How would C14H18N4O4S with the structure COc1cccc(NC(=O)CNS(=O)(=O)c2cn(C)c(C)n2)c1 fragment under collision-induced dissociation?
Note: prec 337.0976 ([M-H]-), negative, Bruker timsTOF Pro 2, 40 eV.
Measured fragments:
214.030 → 3
174.035 → 48
159.024 → 37
134.025 → 4
122.061 → 99
107.038 → 100
95.062 → 25
63.962 → 4
CCS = 174.9
